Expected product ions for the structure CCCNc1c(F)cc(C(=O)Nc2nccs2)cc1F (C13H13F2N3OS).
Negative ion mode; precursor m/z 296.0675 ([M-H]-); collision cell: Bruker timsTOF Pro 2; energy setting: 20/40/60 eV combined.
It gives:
intense (> 30 %):
296.0678 [C13H12F2N3OS-],238.0799,195.0252
moderate (5–30 %):
97.9943 [C3H2N2S-],152.0192,127.0240
faint (≤ 5 %):
253.0121,87.0115
